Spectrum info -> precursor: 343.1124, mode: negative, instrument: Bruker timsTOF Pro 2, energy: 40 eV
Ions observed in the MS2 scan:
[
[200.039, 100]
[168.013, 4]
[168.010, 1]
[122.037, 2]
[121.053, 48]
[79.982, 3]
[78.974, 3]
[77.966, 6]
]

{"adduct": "[M-H]-", "formula": "C18H20N2O3S", "smiles": "c12ccccc1[nH]cc2CCNS(=O)(=O)c1cc(C)ccc1OC"}
